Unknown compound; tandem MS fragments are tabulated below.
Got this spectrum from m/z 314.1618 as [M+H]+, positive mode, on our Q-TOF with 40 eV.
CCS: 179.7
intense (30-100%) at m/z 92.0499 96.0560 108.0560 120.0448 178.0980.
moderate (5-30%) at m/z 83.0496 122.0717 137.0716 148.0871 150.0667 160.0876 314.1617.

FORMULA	C16H19N5O2
SMILES	c1cc(NC2COCCC2NC(=O)c2ccncc2C)ncn1
